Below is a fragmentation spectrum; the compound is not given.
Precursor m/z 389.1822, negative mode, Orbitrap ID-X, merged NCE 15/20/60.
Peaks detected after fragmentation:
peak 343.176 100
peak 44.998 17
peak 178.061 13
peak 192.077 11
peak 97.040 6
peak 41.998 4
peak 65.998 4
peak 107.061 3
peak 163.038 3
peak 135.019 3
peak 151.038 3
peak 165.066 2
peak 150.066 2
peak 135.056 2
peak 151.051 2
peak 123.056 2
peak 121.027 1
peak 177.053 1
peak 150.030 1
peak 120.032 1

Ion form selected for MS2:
[M+HCOO]-
Write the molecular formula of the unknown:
C18H24N4O3
Assigned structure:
C1CCCC=C1CCNC(=O)Cn1c(C)nc2onc(CC)c2c1=O
